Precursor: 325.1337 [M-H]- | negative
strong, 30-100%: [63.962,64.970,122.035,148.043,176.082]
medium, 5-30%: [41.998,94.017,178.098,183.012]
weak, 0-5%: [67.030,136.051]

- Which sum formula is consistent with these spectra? C14H22N4O3S
- Formula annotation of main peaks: 176.082 C9H10N3O-; 148.043 C5H10NO2S-; 122.035 C5H4N3O-; 64.970 HO2S-; 63.962 O2S-
- What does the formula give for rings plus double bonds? 6
- Structural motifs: amide; sulfonamide; piperidine; pyrazole
- Which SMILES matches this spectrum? O=C(c1cn[nH]c1)N1CCC(S(=O)(=O)N2CCCCC2)CC1
- MS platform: Orbitrap ID-X
- Energy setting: 60% (normalized)
